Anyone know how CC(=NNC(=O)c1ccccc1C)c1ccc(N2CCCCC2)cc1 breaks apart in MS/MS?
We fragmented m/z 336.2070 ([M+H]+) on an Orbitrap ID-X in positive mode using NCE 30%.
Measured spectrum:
{"peaks": [[201.139, 100, "C13H17N2+"], [336.207, 30, "C21H26N3O+"], [119.049, 10, "C8H7O+"], [160.112, 8, "C11H14N+"], [186.128, 7, "C13H16N+"], [162.128, 4, "C11H16N+"], [175.087, 3, "C10H11N2O+"], [42.034, 2, "C2H4N+"]]}
